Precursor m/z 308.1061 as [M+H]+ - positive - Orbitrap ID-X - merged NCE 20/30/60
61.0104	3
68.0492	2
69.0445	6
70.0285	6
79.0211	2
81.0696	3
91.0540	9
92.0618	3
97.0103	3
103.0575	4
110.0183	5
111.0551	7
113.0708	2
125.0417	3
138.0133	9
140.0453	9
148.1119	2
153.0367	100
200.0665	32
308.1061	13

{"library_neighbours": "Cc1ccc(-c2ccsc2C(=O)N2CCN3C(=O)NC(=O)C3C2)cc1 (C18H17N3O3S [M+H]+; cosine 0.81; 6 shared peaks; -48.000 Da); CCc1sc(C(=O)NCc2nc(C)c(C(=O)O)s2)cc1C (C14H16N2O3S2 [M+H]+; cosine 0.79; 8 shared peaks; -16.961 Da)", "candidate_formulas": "C14H17N3O3S (-0.8 ppm), C11H21ClF3NOS (+1.2 ppm), C10H21F3NO2PS (+1.8 ppm), C9H18ClN7OS (+2.0 ppm); 26 CHNOPSFCl formulas within 5 ppm", "formula": "C14H17N3O3S", "fragments": "153.0367 C8H9OS+, 140.0453 C5H6N3O2+, 138.0133 C7H6OS+", "groups": "amide; imide; urea; piperazine; thiophene", "smiles": "CCc1sc(C(=O)N2CCN3C(=O)NC(=O)C3C2)cc1C"}
